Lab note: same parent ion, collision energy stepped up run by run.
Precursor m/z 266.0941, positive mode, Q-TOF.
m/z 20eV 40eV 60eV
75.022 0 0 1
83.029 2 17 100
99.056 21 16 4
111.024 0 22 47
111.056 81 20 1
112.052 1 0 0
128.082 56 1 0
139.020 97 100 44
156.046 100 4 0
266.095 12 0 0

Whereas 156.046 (C7H7FNO2+) is the most intense fragment under gentle conditions, 83.029 (C5H4F+) prevails under harsh ones.
Question: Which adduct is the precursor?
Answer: [M+H]+
Question: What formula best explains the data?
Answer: C12H12FN3O3
Question: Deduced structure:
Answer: Cc1noc(CCNC(=O)c2cc(F)ccc2O)n1
Question: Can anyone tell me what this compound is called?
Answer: 5-fluoro-2-hydroxy-N-[2-(3-methyl-1,2,4-oxadiazol-5-yl)ethyl]benzamide
